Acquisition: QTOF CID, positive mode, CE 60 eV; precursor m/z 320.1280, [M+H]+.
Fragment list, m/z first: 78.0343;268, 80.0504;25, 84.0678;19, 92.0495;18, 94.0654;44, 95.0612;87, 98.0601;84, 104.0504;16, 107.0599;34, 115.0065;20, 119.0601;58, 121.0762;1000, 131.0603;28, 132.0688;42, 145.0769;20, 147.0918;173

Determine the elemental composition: C15H18ClN5O. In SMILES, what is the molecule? O=C(CCn1cc(Cl)cn1)N1CCN(c2ccccn2)CC1. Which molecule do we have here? 3-(4-chloro-1H-pyrazol-1-yl)-1-[4-(pyridin-2-yl)piperazin-1-yl]propan-1-one.
